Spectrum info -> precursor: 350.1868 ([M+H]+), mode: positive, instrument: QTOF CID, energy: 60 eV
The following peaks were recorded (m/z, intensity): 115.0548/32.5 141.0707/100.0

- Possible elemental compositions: C14H23N9S (-0.5 ppm), C12H25FN7O2P (+1.1 ppm), C21H23N3O2 (+1.4 ppm), C18H24FN3O3 (-1.9 ppm), C16H29FNO4P (-6.6 ppm); 39 CHNOPSFCl formulas within 10 ppm
- Deduce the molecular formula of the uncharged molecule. C21H23N3O2
- what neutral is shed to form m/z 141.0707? C10H15N3O2
- Enter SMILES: Cc1c(C2CN(Cc3cccc4ccccc34)CC2C(=O)O)cnn1C
